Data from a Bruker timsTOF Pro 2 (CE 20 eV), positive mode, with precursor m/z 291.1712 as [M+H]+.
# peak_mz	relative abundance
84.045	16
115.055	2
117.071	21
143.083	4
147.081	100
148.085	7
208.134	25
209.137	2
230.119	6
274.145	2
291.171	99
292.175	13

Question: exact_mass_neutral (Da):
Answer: 290.1630
Question: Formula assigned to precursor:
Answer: C16H23N2O3+
Question: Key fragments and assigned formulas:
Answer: 230.119 C14H16NO2+; 208.134 C12H18NO2+; 147.081 C10H11O+; 143.083 C6H11N2O2+; 117.071 C9H9+; 84.045 C4H6NO+
Question: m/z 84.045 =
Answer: C4H6NO+
Question: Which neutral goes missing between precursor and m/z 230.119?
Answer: C2H7NO
Question: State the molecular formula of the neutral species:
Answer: C16H22N2O3
Question: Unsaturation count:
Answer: 7
Question: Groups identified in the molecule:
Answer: amide, tertiary amine, benzene ring, morpholine
Question: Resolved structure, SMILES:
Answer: c12c(cccc1CN1CCOC(CC(N)=O)C1)COCC2
